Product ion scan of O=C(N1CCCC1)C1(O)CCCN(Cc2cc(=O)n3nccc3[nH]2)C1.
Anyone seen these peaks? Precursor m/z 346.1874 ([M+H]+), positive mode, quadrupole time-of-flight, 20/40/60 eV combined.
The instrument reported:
98.060; 7 (C5H8NO+) | 99.068; 7 | 112.076; 5 (C6H10NO+) | 120.056; 5 (C6H6N3+) | 148.053; 5 | 150.067; 5 (C7H8N3O+) | 164.071; 7 (C9H10NO2+) | 177.077; 8 (C8H9N4O+) | 229.109; 16 (C12H13N4O+) | 247.119; 20 (C12H15N4O2+) |
257.103; 10 (C13H13N4O2+) | 346.188; 100 (C17H24N5O3+)
